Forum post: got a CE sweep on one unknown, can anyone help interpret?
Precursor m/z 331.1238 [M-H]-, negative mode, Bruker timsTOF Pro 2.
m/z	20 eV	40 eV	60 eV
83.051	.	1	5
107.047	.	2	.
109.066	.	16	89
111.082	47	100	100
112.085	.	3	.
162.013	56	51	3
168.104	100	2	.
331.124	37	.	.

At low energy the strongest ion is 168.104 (C9H14NO2-), but at high energy 111.082 (C7H11O-) outgrows it.
Question: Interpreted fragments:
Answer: 168.104 C9H14NO2-; 162.013 C7H4N3S-; 111.082 C7H11O-; 109.066 C7H9O-
Question: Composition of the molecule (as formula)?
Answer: C16H20N4O2S
Question: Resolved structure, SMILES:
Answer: CC1(CNC(=O)c2cnc(-c3ncccn3)s2)CCCCC1O
